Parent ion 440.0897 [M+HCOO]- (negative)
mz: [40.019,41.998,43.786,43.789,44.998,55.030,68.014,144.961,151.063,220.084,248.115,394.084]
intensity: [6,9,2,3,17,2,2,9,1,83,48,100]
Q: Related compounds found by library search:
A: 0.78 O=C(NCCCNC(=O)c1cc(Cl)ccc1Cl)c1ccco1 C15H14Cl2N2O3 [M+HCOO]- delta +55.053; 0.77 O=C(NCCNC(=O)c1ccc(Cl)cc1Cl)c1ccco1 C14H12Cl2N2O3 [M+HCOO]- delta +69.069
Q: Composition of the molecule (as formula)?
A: C17H19Cl2N5O2
Q: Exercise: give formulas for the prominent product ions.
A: 394.084 C17H18Cl2N5O2-, 248.115 C11H14N5O2-, 220.084 C9H10N5O2-
Q: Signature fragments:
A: 41.998 = cyanate
Q: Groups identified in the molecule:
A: amide; benzene ring; pyrrolidine; aryl chloride
Q: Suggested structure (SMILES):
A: Cc1nnc(CNC(=O)C2CCCN2C(=O)c2cc(Cl)ccc2Cl)n1C
Q: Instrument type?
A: Orbitrap ID-X, MSn scans merged into one pseudo-MS2
Q: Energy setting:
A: stepped or merged NCE 15/20/40/60
